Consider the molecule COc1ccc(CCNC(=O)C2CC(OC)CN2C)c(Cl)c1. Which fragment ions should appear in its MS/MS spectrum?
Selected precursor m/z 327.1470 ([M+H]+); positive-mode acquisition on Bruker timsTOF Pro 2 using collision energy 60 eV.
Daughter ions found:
strong (>30%): 82.066 [C5H8N+]
medium (5-30%): 67.042 [C4H5N+] 114.092 [C6H12NO+] 127.013
weak (<5%): 80.050 [C5H6N+]
